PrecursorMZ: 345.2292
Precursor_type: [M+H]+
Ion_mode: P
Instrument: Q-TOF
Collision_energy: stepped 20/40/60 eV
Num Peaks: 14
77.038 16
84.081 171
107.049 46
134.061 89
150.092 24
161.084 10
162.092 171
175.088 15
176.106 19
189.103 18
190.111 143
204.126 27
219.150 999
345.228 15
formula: C19H28N4O2
smiles: COc1cccc(N2CCN(C(C)c3nnc(CC(C)C)o3)CC2)c1
